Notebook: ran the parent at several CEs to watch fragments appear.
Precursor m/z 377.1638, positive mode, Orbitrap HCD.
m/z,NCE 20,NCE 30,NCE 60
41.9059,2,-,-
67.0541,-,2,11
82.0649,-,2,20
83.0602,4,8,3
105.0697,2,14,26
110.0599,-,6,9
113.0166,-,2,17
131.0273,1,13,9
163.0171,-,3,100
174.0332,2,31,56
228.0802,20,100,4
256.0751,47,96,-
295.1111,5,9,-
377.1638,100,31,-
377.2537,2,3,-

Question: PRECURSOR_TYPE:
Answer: [M+H]+
Question: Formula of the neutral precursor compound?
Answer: C18H24N4O3S
Question: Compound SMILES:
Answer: Cn1cnc(S(=O)(=O)N2CCC(C(=O)NCCc3ccccc3)CC2)c1
